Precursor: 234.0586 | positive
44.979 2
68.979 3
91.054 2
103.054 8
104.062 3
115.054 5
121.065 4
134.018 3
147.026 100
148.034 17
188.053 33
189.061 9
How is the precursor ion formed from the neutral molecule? [M+H]+. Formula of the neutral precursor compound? C12H11NO2S. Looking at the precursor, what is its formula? C12H12NO2S+. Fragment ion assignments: 189.061 C11H11NS+; 188.053 C11H10NS+; 103.054 C8H7+. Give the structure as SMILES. Cc1nc(-c2ccc(CC(=O)O)cc2)cs1. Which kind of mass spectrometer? Orbitrap ID-X. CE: NCE 60%.
